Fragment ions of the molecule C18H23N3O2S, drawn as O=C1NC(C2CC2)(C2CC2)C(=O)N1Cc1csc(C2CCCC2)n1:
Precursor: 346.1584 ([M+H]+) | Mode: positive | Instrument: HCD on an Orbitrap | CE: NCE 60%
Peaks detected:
44.979 11
69.070 5 C5H9+
70.995 82
91.054 3 C7H7+
96.081 23 C6H10N+
98.006 9 C4H4NS+
110.096 3 C7H12N+
122.096 4 C8H12N+
125.029 3 C6H7NS+
132.081 4 C9H10N+
133.088 3 C9H11N+
166.069 100 C9H12NS+
